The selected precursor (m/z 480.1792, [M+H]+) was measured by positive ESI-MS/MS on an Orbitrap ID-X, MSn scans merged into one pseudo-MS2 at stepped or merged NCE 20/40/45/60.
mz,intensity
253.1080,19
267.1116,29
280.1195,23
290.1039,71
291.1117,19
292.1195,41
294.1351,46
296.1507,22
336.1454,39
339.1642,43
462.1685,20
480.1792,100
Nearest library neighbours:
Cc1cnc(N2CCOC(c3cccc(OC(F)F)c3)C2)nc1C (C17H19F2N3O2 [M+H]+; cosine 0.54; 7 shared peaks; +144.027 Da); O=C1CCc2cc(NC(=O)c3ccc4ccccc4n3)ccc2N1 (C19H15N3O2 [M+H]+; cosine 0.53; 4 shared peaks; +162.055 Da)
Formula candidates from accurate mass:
C25H26ClN5O3 (-1.0 ppm), C34H25NS (+2.4 ppm), C15H29N9O5S2 (-2.9 ppm), C13H29ClF2N9O4P (-3.6 ppm), C17H24F3N7O6 (-4.4 ppm); 134 CHNOPSFCl formulas within 5 ppm
Identify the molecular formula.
C25H26ClN5O3
Can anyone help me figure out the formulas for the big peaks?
336.1454 C18H18N5O2+; 294.1351 C16H16N5O+; 292.1195 C16H14N5O+; 290.1039 C16H12N5O+; 280.1195 C15H14N5O+
SMILES:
Cc1cc(N2CCOCC2)cc2[nH]c(-c3c(NCC(O)c4cccc(Cl)c4)cc[nH]c3=O)nc12
